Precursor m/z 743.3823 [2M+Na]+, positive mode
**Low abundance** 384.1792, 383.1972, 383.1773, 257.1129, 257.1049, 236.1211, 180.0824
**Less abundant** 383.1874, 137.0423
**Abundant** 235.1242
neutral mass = 360.1962
formula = C19H25FN4O2
fragments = 235.1242 C13H16FN2O+; 180.0824 C10H11FNO+
smiles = c1(F)cc(C(=O)N2CCN(Cc3nc(CC(C)C)no3)CC2)ccc1C
instrument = Bruker timsTOF Pro 2
collision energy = 60 eV
ccs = 271.2
